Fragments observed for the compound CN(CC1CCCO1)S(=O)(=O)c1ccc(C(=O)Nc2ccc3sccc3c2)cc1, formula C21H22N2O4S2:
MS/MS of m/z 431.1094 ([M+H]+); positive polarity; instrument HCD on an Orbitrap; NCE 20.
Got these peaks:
{57.0697, 7} C4H9+, {67.0540, 25} C5H7+, {70.0649, 5} C4H8N+, {85.0646, 100} C5H9O+, {98.0963, 19} C6H12N+, {112.0754, 5} C6H10NO+, {114.0910, 5} C6H12NO+, {115.0990, 26} C6H13NO+, {252.0474, 21} C15H10NOS+, {254.0572, 4}, {282.0796, 5} C13H16NO4S+, {300.0900, 14}, {334.0201, 5}, {347.0513, 96} C16H15N2O3S2+, {359.0512, 30} C17H15N2O3S2+, {431.1093, 52} C21H23N2O4S2+.
